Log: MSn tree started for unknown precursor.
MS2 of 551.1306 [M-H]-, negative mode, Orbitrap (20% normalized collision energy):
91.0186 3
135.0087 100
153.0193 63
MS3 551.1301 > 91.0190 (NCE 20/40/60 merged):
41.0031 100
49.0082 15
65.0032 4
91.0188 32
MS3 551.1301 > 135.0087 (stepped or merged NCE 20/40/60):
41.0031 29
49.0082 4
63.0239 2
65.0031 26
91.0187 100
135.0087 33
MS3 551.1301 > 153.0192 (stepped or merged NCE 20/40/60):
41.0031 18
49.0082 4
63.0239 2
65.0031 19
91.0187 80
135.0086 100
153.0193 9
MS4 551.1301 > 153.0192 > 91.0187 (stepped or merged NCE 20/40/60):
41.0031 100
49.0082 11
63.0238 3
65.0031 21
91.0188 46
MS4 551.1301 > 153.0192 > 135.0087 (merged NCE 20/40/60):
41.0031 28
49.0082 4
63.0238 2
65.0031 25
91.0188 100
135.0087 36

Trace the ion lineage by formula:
C28H22ClF2N4O4- -(C22H19ClF2N4O3)-> C6H3O-
C28H22ClF2N4O4- -(C21H19ClF2N4O)-> C7H3O3-
Question: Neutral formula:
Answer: C28H23ClF2N4O4
Question: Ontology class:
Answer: Benzene and substituted derivatives / Anilides
Question: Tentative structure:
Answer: c1cc(CN(C(=O)c2ccc(O)cc2O)c2ccc(-c3nc(Cl)ncc3C)cc2)ccc1CNC(=O)C(F)F
